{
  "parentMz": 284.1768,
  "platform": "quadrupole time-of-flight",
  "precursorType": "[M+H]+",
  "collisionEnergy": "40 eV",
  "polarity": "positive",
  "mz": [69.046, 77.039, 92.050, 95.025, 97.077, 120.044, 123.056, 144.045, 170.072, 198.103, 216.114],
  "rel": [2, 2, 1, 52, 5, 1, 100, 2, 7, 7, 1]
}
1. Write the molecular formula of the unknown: C17H21N3O
2. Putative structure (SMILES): CCn1cc(C(=O)N(CC2CCC2)c2ccccc2)cn1
